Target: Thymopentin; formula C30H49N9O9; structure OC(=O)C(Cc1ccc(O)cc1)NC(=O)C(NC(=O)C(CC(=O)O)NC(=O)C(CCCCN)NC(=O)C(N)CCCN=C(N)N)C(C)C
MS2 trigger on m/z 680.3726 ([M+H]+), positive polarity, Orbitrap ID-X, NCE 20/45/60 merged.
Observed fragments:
# Strong (above 30% of base peak)
70.0647, 84.0803, 112.0865, 157.1079
# Medium (5-30%)
60.0553, 72.0804, 97.0755, 114.1019, 115.0861, 129.1019, 140.0815, 191.1175, 208.1443, 251.1499, 268.1765, 311.2187, 680.3713
# Weak (below 5%)
187.1075, 226.1191, 254.1135
